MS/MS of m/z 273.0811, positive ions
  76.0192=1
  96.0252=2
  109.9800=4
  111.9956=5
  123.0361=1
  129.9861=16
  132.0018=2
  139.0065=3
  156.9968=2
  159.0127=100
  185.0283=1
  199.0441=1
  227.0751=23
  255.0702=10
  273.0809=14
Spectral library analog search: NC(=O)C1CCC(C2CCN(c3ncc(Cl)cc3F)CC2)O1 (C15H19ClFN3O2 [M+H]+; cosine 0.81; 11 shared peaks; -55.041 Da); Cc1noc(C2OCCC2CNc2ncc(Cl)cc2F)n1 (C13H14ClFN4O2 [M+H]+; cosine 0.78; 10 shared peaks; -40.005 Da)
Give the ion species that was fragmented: [M+H]+
Formula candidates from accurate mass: C9H15ClF2N2O3 (-0.4 ppm), C10H19ClFO3P (-2.3 ppm), C12H14ClFN2O2 (+3.8 ppm), C15H13ClN2O (+8.0 ppm), C9H18ClFN2O2S (-8.6 ppm); 32 CHNOPSFCl formulas within 10 ppm
Assigned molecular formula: C12H14ClFN2O2
Give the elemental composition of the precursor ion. C12H15ClFN2O2+
Assigned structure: N1(c2ncc(Cl)cc2F)CCC(C)(C(=O)O)CC1
Instrument: Bruker timsTOF Pro 2
CE: 20/40/60 eV combined
Collision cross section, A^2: 157.1
